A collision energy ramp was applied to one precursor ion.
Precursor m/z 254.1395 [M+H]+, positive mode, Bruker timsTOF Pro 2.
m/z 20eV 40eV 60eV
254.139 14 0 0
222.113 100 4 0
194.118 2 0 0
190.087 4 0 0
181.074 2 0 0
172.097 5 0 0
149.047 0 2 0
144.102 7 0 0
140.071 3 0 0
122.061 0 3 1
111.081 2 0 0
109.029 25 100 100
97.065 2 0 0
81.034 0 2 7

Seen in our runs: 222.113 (C12H16NO3+) tops the low-energy scan, 109.029 (C6H5O2+) tops the high-energy scan.
- Which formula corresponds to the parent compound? C13H19NO4
- SMILES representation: COCC1CC(OC)CN1C(=O)c1occc1C
